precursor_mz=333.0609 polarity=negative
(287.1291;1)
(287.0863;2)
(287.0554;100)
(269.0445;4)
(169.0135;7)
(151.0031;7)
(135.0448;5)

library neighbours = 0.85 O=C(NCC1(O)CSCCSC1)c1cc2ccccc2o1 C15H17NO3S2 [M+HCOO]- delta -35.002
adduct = [M+HCOO]-
formula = C15H12O6
np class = Shikimates and Phenylpropanoids / Flavonoids
smiles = O=C1CC(c2ccc(O)c(O)c2)Oc2c1ccc(O)c2O
name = Isookanin
instrument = Orbitrap ID-X
collision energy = 20% (normalized)
